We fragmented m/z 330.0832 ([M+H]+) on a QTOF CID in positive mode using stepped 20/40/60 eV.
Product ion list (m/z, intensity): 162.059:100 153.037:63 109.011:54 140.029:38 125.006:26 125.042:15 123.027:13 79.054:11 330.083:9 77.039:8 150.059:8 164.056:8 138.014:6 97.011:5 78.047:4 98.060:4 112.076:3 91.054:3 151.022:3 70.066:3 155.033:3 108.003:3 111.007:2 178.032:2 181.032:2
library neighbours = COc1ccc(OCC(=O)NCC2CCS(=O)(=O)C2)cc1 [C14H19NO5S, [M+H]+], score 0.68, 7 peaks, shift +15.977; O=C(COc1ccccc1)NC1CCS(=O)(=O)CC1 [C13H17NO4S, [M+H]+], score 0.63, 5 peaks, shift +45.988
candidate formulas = C14H19NO4S2 (+1.1 ppm), C11H15ClF3N3O3 (+1.6 ppm), C9H12ClN9O3 (+2.3 ppm), C8H20N5O3PS2 (+4.3 ppm), C10H21ClN3O3PS (+9.0 ppm); 71 CHNOPSFCl formulas within 10 ppm
formula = C14H19NO4S2
precursor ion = C14H20NO4S2+
smiles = O(CC(=O)N(C)C1CCS(=O)(=O)C1)c1ccc(SC)cc1
